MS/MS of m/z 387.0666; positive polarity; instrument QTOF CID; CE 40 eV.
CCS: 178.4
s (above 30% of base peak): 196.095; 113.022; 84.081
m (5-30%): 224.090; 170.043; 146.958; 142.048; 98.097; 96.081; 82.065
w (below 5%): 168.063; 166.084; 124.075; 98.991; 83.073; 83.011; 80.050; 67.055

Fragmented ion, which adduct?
[M+H]+
Identify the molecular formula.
C13H17F3N2O4S2
Best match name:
N-{1-[2-(2,2,2-trifluoroethoxy)acetyl]piperidin-4-yl}thiophene-2-sulfonamide
Compound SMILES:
O=C(COCC(F)(F)F)N1CCC(NS(=O)(=O)c2cccs2)CC1
